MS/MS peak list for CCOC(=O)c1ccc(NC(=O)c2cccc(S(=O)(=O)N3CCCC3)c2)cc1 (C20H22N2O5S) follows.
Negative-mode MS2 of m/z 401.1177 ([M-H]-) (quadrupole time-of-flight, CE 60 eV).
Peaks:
|| mz || height || ion ||
|| 63.963 || 0.14 || O2S- ||
|| 118.030 || 0.18 || C7H4NO- ||
|| 134.028 || 0.48 || C4H8NO2S- ||
|| 194.061 || 0.29 || C13H8NO- ||
|| 195.070 || 1.00 ||  ||
|| 239.059 || 0.22 ||  ||
|| 267.092 || 0.35 ||  ||
